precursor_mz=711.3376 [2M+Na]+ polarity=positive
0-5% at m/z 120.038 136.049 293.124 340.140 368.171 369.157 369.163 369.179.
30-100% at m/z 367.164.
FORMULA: C19H24N2O4
FRAGMENTS: 367.164 C19H24N2NaO4+
INSTRUMENT: Bruker timsTOF Pro 2
COLLISION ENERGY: 60 eV
CCS: 267.1
